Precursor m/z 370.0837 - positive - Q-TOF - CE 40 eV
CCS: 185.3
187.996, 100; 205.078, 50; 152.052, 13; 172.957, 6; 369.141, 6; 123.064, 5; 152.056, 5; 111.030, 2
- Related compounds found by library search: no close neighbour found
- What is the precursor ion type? [M+Na]+
- Assigned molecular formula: C16H17N3O4S
- SMILES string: CN(Cc1nc2c(s1)CCCC2)C(=O)c1cccc([N+](=O)[O-])c1O
